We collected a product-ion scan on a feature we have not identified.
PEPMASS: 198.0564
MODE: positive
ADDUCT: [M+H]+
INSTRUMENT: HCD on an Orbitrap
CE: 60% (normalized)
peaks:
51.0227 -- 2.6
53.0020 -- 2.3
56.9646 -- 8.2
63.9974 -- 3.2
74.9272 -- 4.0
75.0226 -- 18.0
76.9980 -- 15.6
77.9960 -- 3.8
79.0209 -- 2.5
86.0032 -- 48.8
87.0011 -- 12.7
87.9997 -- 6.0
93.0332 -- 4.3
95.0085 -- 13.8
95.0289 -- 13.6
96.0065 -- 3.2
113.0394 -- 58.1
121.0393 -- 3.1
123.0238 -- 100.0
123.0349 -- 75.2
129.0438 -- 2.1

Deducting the [M+H]+ adduct from the precursor gives 198.0564 - 1.0073 = 197.0491 Da.
Searched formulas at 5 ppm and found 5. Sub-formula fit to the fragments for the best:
C9H8FNO3 +1.5 ppm, 62%
C6H13Cl2N3 +2.4 ppm, 0%
C7H10F3NS +2.6 ppm, 2%
C5H7N7S +3.9 ppm, 4%
C6H9F2NO4 -4.3 ppm, 0%
Second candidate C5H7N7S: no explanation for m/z 123.0238. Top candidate C9H8FNO3: C7H4FO+.
Chosen: C9H8FNO3. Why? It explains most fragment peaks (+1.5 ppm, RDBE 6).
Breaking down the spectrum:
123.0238 C7H4FO+, loss of glycine (C2H5NO2)
95.0289 C6H4F+, loss of C3H5NO3
75.0226 C6H3+, loss of C3H6FNO3
Formula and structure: C9H8FNO3; O=C(O)CNC(=O)c1ccccc1F
